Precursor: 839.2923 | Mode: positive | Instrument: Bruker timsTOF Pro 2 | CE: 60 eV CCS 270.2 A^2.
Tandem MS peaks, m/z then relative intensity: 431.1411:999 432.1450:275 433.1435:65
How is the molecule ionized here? [2M+Na]+
Monoisotopic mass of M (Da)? 408.1519
Formula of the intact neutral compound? C20H25FN2O4S
Any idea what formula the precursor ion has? C40H50F2N4NaO8S2+
